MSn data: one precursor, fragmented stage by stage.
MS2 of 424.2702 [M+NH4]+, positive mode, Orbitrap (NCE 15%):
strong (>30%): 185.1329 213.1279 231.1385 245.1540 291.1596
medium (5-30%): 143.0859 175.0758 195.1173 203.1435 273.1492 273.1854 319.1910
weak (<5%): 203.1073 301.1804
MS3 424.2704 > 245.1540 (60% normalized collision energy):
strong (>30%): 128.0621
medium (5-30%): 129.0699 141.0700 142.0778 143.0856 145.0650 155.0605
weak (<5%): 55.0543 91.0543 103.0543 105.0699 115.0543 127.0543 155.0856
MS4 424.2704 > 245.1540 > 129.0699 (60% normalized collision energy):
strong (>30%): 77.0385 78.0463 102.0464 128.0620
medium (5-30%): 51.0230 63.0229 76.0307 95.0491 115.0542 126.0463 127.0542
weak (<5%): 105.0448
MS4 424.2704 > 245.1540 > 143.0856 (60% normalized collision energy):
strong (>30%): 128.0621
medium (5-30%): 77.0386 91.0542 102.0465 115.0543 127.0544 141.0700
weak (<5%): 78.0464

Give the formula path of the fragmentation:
C23H38NO6+ -(C7H17NO4)-> C16H21O2+ -(C6H12O2)-> C10H9+
C23H38NO6+ -(C7H17NO4)-> C16H21O2+ -(C5H10O2)-> C11H11+
Question: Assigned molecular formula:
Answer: C23H34O6
Question: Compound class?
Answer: Prenol lipids / Terpene lactones
Question: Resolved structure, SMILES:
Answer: C(C)(CC)CC(=O)OC1C(C(C)CCCOC(C)=O)=C(C)CC2OC(=O)C(=C)C21
